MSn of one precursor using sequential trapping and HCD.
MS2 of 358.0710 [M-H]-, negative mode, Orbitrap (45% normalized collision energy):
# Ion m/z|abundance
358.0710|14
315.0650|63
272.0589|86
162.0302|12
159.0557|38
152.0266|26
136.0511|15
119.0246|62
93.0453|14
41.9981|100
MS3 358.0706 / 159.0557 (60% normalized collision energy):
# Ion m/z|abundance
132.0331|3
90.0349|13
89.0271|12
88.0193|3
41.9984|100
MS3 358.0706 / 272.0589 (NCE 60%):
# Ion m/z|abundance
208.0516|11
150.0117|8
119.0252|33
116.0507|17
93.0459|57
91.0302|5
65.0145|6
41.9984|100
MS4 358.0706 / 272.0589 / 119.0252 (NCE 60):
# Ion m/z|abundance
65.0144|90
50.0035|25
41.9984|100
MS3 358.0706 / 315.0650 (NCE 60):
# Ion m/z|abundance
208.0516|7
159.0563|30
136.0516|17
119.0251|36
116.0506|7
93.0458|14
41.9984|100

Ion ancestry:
C16H13ClN5O3-, minus C7H6ClN3O2 gives C9H7N2O-
C16H13ClN5O3-, minus C2H2N2O2 gives C14H11ClN3O-, minus C8H8ClN gives C6H3N2O-
C16H13ClN5O3-, minus CHNO gives C15H12ClN4O2-
What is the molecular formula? C16H14ClN5O3. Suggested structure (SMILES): O=C(Nc1ccc(C(N)=O)nc1)c1ccc(Cl)c(N2CCNC2=O)c1. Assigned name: 5-[4-chloro-3-(2-oxoimidazolidin-1-yl)benzamido]pyridine-2-carboxamide.
